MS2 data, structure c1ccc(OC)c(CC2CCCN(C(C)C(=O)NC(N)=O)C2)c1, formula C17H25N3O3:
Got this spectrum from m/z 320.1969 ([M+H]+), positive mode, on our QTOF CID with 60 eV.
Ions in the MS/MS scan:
72.0812: 82 C4H10N+
91.0545: 999 C7H7+
93.0702: 90 C7H9+
96.0813: 74 C6H10N+
110.0970: 221 C7H12N+
121.0652: 445 C8H9O+
147.0809: 89 C10H11O+
232.1703: 60 C15H22NO+
